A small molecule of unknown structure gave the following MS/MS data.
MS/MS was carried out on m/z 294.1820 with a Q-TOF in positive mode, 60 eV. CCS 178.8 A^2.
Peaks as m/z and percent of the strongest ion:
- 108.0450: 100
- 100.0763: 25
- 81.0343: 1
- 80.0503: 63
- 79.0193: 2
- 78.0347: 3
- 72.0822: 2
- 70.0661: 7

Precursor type [M+H]+; M(neutral) = 294.1820 - 1.0073 = 293.1747 Da.
Got 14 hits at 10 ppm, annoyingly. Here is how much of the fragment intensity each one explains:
C12H24FN3O4 -1.2 ppm, 100%
C15H23N3O3 +2.7 ppm, 100%
C8H20FN9O2 +7.9 ppm, 100%
Tied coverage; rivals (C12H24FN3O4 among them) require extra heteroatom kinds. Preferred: C15H23N3O3, +2.7 ppm, RDBE 6.
Assign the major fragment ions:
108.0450 C6H6NO+, loss of C9H18N2O2
100.0763 C5H10NO+, loss of C10H14N2O2; methylene-morpholinium
80.0503 C5H6N+, loss of C10H18N2O3
70.0661 C4H8N+, loss of C11H16N2O3
Bond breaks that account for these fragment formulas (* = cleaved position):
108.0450 *Cc1ccc(O*)nc1
100.0763 *C1CN(C)CCO1
80.0503 *c1ccc(*)nc1
70.0661 *CCN(C)C*
Conclusion: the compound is CC(C)Oc1ccc(CNC(=O)C2CN(C)CCO2)cn1, formula C15H23N3O3.
Isomers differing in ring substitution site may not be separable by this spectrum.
